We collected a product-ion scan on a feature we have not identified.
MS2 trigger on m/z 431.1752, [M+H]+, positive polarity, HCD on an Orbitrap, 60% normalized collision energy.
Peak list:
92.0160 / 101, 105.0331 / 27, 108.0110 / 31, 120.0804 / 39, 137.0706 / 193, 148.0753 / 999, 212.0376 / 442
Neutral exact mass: 430.1675. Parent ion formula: C21H27N4O4S+. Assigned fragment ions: 212.0376 C9H10NO3S+; 148.0753 C9H10NO+; 137.0706 C7H9N2O+; 120.0804 C8H10N+; 92.0160 C2H6NOS+. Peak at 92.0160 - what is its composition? C2H6NOS+. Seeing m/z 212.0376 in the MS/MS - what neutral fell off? C12H17N3O. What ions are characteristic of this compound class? 105.0331 = benzoyl. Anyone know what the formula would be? C21H26N4O4S. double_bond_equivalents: 11. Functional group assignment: amide; sulfonamide; benzene ring; piperidine. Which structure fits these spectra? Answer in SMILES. CN(C)S(=O)(=O)c1ccc(C(=O)N2CCC(n3nc(C4CC4)ccc3=O)CC2)cc1.
